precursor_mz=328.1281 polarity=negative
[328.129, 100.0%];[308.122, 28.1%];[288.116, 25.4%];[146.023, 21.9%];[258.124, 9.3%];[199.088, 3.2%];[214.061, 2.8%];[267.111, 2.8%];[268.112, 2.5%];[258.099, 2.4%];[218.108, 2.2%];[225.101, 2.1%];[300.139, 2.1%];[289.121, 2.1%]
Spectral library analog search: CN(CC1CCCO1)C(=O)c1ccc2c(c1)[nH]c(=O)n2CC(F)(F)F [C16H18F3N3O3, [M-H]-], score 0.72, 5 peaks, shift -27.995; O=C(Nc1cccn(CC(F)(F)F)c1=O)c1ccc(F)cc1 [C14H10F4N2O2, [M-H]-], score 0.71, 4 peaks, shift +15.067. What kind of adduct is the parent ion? [M-H]-. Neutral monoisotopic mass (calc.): 329.1351. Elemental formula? C15H18F3N3O2. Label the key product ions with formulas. 308.122 C15H16F2N3O2-, 288.116 C15H15FN3O2-, 146.023 C6H3F3N-. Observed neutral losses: FH (hydrogen fluoride) to 308.122. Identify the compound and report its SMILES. CC(C)CC1C(=O)NCCN1C(=O)c1cncc(C(F)(F)F)c1. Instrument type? Bruker timsTOF Pro 2. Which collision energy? stepped 20/40/60 eV. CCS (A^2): 173.8.
